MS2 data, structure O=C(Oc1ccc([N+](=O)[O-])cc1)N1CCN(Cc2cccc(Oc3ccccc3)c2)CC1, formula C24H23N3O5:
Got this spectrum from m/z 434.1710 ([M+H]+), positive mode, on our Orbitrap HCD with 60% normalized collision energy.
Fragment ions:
115.054 5
129.070 6
153.070 19
154.078 8
155.086 30
165.070 23
168.057 24
181.065 4
182.073 9
183.081 100
